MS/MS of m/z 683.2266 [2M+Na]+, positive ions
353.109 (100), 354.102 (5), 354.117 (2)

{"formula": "C15H17F3N2O3", "smiles": "NC(=O)C1CN(C(=O)Cc2ccccc2OC)CC1C(F)(F)F", "name": "(3S,4S)-1-[2-(2-methoxyphenyl)acetyl]-4-(trifluoromethyl)pyrrolidine-3-carboxamide", "instrument": "Bruker timsTOF Pro 2", "collision_energy": "60 eV", "ccs": "237.0"}
